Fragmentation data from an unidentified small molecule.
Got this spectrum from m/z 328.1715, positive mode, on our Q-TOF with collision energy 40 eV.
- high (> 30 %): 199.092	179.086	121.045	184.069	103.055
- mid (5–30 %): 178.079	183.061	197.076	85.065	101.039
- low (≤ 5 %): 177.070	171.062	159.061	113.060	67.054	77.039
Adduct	[M+H]+
Neutral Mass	327.1635
Fragments	199.092 C14H12F+, 197.076 C14H10F+, 178.079 C11H11FO+, 177.070 C11H10FO+, 121.045 C8H6F+, 103.055 C8H7+, 101.039 C8H5+, 85.065 C5H9O+
Formula	C20H22FNO2
Smiles	O=C(NC(Cc1ccc(F)cc1)c1ccccc1)C1CCOCC1
Name	N-[2-(4-fluorophenyl)-1-phenylethyl]oxane-4-carboxamide
